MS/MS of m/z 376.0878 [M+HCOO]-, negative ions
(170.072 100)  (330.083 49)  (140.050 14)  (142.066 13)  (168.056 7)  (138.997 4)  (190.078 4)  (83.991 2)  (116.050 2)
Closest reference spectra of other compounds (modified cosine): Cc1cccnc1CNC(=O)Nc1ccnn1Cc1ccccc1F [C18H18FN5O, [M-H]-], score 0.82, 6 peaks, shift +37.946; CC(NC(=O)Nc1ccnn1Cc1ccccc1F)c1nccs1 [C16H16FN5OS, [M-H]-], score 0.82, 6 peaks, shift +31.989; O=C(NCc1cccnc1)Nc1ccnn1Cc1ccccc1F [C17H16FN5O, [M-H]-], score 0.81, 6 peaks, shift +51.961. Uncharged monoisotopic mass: 331.0903. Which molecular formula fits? C15H14FN5OS. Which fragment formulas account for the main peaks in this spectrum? 330.083 C15H13FN5OS-, 170.072 C10H8N3-, 168.056 C10H6N3-, 142.066 C10H8N-, 138.997 C5H3N2OS-. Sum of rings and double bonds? 11. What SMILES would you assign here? O=C(NCc1nccs1)Nc1ccnn1Cc1ccccc1F. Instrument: Bruker timsTOF Pro 2. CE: stepped 20/40/60 eV. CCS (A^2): 193.3.
